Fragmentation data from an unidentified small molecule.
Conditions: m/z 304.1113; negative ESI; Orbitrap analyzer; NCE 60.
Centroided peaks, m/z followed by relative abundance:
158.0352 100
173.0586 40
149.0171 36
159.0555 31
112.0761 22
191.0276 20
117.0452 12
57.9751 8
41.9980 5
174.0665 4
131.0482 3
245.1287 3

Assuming [M-H]-, what neutral mass results? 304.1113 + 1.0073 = 305.1186 Da.
Candidates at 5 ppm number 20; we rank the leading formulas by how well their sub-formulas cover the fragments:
C15H19N3O2S -4.0 ppm, 100%
C15H16FN3O3 +3.3 ppm, 76%
C7H18ClF2N7O2 +2.4 ppm, 70%
C7H21ClFN7OS -4.9 ppm, 68%
Checked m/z 149.0171 again - fits C7H5N2S- under C15H19N3O2S, nothing fits under C15H16FN3O3.
C15H19N3O2S (-4.0 ppm, RDBE 8) gives the best fit to the product ions.
Sub-formulas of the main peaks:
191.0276 C9H7N2OS-, loss of C6H11NO
149.0171 C7H5N2S-, loss of C8H13NO2
117.0452 C7H5N2-, loss of C8H13NO2S
112.0761 C6H10NO-, loss of C9H8N2OS
57.9751 CNS-, loss of C14H18N2O2
41.9980 CNO-, loss of C14H18N2OS; cyanate
Which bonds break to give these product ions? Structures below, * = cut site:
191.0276 *C(=S)Nc1ccc(NC(C)=O)cc1
112.0761 *NC(=O)C1CCCC1
The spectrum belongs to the C15H19N3O2S compound CC(=O)Nc1ccc(NC(=S)NC(=O)C2CCCC2)cc1.
